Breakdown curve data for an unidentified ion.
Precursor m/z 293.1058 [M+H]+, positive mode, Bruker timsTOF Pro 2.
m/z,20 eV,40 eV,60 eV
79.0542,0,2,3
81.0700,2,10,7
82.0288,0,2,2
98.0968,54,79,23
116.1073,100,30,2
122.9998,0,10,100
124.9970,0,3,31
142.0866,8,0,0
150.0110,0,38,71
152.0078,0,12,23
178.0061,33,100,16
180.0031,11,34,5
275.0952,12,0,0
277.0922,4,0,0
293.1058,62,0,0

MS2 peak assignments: 275.0952 C15H16ClN2O+; 178.0061 C9H5ClNO+; 150.0110 C8H5ClN+; 116.1073 C6H14NO+; 98.0968 C6H12N+; 81.0700 C6H9+. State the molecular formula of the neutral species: C15H17ClN2O2. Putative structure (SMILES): c1cccc2c(Cl)c(C(=O)N3CC(O)CCC3C)[nH]c12.
